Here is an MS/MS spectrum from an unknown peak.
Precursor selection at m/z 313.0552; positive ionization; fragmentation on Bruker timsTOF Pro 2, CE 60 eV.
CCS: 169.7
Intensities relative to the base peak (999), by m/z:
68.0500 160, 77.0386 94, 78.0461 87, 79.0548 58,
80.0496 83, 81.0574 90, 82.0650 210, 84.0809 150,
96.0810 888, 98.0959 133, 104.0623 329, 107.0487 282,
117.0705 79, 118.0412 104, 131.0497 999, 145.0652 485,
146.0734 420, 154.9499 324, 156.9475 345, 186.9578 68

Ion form [M+H]+; neutral M computed as 313.0552 - 1.0073 = 312.0479.
Elemental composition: C13H17BrN2O2, +1.9 ppm, RDBE 6.
Identify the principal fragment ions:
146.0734 C10H10O+, loss of C3H8BrN2O
145.0652 C10H9O+, loss of C3H9BrN2O
131.0497 C9H7O+, loss of C4H11BrN2O
104.0623 C8H8+, loss of C5H10BrN2O2
96.0810 C6H10N+, loss of C7H8BrNO2
Parts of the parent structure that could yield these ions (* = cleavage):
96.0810 *CN1CCC(*)CC1
Assigned: 2-[4-(3-bromophenoxy)piperidin-1-yl]acetamide / C13H17BrN2O2 / NC(=O)CN1CCC(Oc2cccc(Br)c2)CC1
